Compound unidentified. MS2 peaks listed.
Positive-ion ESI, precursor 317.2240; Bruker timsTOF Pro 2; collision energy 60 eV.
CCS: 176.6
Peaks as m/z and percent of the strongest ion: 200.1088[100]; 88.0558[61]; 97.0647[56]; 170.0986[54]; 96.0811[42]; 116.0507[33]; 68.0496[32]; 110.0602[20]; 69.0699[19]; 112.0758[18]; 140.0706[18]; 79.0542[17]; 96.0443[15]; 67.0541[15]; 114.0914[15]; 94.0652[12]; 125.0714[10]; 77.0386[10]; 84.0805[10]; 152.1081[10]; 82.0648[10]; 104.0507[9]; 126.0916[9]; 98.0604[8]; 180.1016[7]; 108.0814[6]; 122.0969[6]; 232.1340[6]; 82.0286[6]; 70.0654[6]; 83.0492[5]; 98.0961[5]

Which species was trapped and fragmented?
[M+H]+
What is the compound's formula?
C16H29FN2O3
Assigned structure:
COC1(CO)CCN(C(=O)C2(F)CCN(C(C)(C)C)C2)CC1
